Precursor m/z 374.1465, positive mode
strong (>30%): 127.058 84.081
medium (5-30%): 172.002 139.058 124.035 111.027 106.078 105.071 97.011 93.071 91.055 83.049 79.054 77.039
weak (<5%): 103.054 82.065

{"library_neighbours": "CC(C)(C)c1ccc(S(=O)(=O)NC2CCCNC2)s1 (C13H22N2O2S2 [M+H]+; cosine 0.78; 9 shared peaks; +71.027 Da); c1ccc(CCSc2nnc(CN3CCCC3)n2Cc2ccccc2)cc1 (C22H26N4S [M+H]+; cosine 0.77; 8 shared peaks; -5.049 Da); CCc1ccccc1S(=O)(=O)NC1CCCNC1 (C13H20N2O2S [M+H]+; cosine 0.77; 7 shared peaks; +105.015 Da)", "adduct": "[M+H]+", "neutral_mass": "373.1382", "candidate_formulas": "C10H25ClN7O4P (-0.5 ppm), C17H27NO4S2 (+2.9 ppm), C19H26Cl2FNO (+4.5 ppm), C11H24ClN5O7 (+7.5 ppm), C12H22ClF6N3O (+9.8 ppm); 88 CHNOPSFCl formulas within 10 ppm", "formula": "C17H27NO4S2", "precursor_ion": "C17H28NO4S2+", "fragments": "127.058 C7H11S+; 91.055 C7H7+; 84.081 C5H10N+", "rdbe": "5", "smiles": "CC1(C)CN(S(=O)(=O)c2ccc(C(C)(C)C)s2)CC2(CCOC2)O1", "instrument": "Bruker timsTOF Pro 2", "collision_energy": "60 eV", "ccs": "184.7"}
